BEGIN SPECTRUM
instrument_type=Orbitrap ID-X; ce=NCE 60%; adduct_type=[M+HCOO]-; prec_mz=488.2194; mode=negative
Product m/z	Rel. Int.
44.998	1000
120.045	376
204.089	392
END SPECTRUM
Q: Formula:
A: C27H29N3O3
Q: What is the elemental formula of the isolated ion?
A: C28H30N3O5-
Q: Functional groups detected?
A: lactam, urea, benzene ring
Q: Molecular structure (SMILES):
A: CCOc1ccc(N2CC(CNC(=O)NC(c3ccccc3)c3ccccc3)CC2=O)cc1
